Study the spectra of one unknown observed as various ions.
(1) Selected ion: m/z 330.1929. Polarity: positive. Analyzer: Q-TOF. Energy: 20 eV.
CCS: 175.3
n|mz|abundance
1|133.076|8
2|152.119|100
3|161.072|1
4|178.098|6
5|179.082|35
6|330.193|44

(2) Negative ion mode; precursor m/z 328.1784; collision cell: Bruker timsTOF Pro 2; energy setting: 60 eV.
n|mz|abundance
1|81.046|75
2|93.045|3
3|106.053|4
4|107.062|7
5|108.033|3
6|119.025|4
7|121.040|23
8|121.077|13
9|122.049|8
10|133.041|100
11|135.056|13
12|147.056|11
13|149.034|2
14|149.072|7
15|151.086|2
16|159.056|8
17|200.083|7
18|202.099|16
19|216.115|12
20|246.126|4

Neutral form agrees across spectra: 329.1856 from 330.1929 as [M+H]+; 329.1857 from 328.1784 as [M-H]-.
Question: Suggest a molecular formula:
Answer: C17H23N5O2
Question: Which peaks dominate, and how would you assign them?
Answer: from the [M+H]+ precursor, 179.082 C9H11N2O2+, 178.098 C9H12N3O+, 152.119 C8H14N3+, 133.076 C8H9N2+
Question: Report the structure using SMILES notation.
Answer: O=C(c1c[nH]nc1C1CCOCC1)N1CCC(n2cc(C)cn2)C1
Question: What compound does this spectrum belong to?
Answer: 4-methyl-1-{1-[3-(oxan-4-yl)-1H-pyrazole-4-carbonyl]pyrrolidin-3-yl}-1H-pyrazole
